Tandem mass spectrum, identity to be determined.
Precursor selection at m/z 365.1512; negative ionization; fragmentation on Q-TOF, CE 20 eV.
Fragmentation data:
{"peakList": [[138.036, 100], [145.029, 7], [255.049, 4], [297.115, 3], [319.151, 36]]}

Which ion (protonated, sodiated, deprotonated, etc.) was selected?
[M+HCOO]-
What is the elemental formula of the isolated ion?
C18H22FN2O5-
Write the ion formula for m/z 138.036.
C7H5FNO-
Which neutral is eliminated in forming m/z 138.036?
C11H17NO4
Molecular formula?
C17H21FN2O3
Total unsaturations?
8
Functional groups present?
amide; benzene ring; morpholine; aryl fluoride
Which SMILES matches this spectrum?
O=C(CCNC(=O)c1ccc(F)cc1)N1CCOCC12CCC2
